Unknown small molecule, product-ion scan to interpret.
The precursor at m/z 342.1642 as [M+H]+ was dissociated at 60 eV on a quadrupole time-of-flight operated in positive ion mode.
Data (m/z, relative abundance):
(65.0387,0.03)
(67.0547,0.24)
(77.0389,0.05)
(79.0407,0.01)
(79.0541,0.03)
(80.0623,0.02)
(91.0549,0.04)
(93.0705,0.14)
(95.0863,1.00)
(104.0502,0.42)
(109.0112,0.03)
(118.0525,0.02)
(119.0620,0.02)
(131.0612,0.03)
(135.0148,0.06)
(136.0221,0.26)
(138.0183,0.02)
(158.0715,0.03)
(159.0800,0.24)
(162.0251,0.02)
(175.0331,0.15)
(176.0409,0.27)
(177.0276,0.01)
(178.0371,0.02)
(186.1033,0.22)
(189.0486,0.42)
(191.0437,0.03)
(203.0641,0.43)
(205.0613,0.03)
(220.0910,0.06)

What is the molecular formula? C19H23N3OS. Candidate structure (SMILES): O=C(NCCCc1nc(-c2ccncc2)cs1)C1CC2CCC1C2.
